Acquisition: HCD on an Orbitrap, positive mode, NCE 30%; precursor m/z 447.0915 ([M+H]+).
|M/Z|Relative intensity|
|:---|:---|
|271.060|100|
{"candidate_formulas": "C21H18O11 (-1.5 ppm), C16H22Cl2F6O3 (-1.8 ppm), C14H24ClN2O10P (-3.3 ppm); 187 CHNOPSFCl formulas within 5 ppm", "formula": "C21H18O11", "precursor_ion": "C21H19O11+", "fragments": "271.060 C15H11O5+", "class": "Flavonoid glycosides", "np_class": "Shikimates and Phenylpropanoids; Flavonoids", "smiles": "OC1C(C(=O)O)OC(Oc2cc3oc(-c4ccccc4)cc(=O)c3c(O)c2O)C(O)C1O", "name": "Baicalin", "main_genus": "Scutellaria"}
